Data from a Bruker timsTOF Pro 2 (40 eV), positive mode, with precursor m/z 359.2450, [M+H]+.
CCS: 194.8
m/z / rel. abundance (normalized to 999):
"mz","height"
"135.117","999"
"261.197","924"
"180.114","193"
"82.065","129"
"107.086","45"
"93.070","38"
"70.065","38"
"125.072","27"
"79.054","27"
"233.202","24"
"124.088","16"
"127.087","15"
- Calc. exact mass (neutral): 358.2369
- Precursor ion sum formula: C20H31N4O2+
- Label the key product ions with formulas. 261.197 C16H25N2O+, 180.114 C9H14N3O+, 135.117 C10H15+, 107.086 C8H11+, 93.070 C7H9+, 82.065 C5H8N+, 70.065 C4H8N+
- Formula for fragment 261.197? C16H25N2O+
- Which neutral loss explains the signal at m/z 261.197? C4H6N2O
- What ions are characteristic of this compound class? 70.065 = pyrrolinium (proline/pyrrolidine immonium)
- Neutral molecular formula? C20H30N4O2
- how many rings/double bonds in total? 8
- Substructures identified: amide; tertiary amine; pyrrolidine
- Connectivity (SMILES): CCc1nc(C2CCCN2CC(=O)NC2C3CC4CC(C3)CC2C4)no1
